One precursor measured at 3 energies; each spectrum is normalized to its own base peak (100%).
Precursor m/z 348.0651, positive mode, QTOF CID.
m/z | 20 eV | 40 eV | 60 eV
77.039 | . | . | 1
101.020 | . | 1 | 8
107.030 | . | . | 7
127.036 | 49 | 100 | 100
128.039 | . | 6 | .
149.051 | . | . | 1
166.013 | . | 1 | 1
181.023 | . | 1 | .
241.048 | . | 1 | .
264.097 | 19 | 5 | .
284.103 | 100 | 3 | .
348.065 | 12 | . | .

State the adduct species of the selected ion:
[M+H]+
Molecular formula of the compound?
C13H15F2N3O2S2
What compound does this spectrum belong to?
1-(2,4-difluorophenyl)-N-[5-(2-methylpropyl)-1,3,4-thiadiazol-2-yl]methanesulfonamide
Identify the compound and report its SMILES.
CC(C)Cc1nnc(NS(=O)(=O)Cc2ccc(F)cc2F)s1
